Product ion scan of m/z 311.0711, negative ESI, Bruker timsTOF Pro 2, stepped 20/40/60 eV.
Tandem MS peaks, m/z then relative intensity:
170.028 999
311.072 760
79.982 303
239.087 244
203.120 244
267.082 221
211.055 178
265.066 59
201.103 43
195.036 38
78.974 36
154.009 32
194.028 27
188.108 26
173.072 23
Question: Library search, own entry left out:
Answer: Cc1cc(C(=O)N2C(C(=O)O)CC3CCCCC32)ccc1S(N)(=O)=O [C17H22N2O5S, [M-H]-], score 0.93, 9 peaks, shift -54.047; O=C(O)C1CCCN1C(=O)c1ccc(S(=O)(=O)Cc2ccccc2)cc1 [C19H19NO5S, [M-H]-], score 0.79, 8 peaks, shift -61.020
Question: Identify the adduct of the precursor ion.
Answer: [M-H]-
Question: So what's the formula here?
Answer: C13H16N2O5S
Question: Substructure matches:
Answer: carboxylic acid, amide, sulfonamide, benzene ring, pyrrolidine
Question: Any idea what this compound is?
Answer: (2R)-1-(3-methyl-4-sulfamoylbenzoyl)pyrrolidine-2-carboxylic acid
Question: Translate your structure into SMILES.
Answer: c1c(C(=O)N2CCCC2C(=O)O)ccc(S(N)(=O)=O)c1C
